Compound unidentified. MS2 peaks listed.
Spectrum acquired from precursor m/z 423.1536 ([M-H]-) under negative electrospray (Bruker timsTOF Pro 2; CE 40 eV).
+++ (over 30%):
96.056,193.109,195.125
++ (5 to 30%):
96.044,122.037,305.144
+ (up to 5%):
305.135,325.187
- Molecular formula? C19H28N4O3S2
- Tentative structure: Cc1cc(NC(=O)CN(Cc2ccc(C)s2)C(C)C)n(C2CCS(=O)(=O)C2)n1
